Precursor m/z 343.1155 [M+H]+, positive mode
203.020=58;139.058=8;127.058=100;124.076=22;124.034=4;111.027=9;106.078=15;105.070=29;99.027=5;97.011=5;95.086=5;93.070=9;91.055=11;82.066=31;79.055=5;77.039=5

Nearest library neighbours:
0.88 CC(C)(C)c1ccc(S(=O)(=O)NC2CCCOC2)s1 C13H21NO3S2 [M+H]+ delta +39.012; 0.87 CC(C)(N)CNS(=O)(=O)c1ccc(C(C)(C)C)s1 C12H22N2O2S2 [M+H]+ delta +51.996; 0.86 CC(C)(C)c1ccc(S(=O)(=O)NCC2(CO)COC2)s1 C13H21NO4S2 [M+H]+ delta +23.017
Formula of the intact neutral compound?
C15H22N2O3S2
Which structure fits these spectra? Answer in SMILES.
c1(C)onc(C)c1CCNS(=O)(=O)c1ccc(C(C)(C)C)s1
Which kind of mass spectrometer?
Bruker timsTOF Pro 2
Which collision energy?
40 eV
CCS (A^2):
183.0
